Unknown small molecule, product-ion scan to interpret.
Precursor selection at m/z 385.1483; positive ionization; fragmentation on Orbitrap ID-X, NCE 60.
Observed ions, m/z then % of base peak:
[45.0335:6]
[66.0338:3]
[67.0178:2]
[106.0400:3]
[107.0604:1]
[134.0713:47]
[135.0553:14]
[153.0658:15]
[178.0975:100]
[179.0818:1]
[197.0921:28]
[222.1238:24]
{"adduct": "[M+H]+", "formula": "C17H19F3N4O3", "smiles": "CC1Cc2c(C(=O)NCCOc3ncccc3C(F)(F)F)n[nH]c2C(C)O1"}
